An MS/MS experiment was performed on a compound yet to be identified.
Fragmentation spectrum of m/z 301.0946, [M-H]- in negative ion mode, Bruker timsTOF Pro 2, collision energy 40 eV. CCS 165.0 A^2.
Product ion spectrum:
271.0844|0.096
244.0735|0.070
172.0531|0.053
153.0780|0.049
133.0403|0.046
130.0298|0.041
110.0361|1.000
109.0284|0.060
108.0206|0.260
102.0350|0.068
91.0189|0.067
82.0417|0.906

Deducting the [M-H]- adduct from the precursor gives 301.0946 + 1.0073 = 302.1019 Da.
Formula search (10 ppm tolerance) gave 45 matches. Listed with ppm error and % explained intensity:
C14H14N4O4 +1.2 ppm, 100%
C11H15FN4O5 -2.6 ppm, 100%
C9H15ClN8O2 +4.1 ppm, 100%
C12H19N2O5P -4.2 ppm, 100%
C12H11FN8O -7.0 ppm, 100%
Result: C14H14N4O4 (+1.2 ppm, RDBE 10). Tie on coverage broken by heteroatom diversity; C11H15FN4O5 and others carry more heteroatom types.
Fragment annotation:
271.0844 C13H11N4O3-, loss of formaldehyde (CH2O)
244.0735 C12H10N3O3-, loss of C2H3NO
153.0780 C6H9N4O-, loss of C8H4O3
110.0361 C4H4N3O-, loss of C10H9NO3
109.0284 C6H5O2-, loss of C8H8N4O2
108.0206 C4H2N3O-, loss of C10H11NO3
102.0350 C7H4N-, loss of C7H9N3O4
91.0189 C6H3O-, loss of C8H10N4O3
82.0417 C3H4N3-, loss of C11H9NO4
Fragmentation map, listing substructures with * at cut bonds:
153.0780 *N1CCOCC1c1nc[nH]n1
110.0361 *OCC(*)c1nc[nH]n1
108.0206 *OCC(*)c1nc[nH]n1
82.0417 *C(*)c1nc[nH]n1
Confirmed: O=C(c1cccc2c1OCO2)N1CCOCC1c1nc[nH]n1 (C14H14N4O4).
